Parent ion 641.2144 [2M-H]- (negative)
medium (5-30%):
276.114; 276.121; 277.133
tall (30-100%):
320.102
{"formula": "C18H15N3O3", "precursor_ion": "C36H29N6O6-", "fragments": "320.102 C18H14N3O3-; 276.114 C17H14N3O-", "rdbe": "13", "smiles": "c1ccc2c(c1)CN(C(=O)c1ccc3nccn3c1)C(C(=O)O)C2", "instrument": "Bruker timsTOF Pro 2", "collision_energy": "20/40/60 eV combined", "ccs": "249.9"}
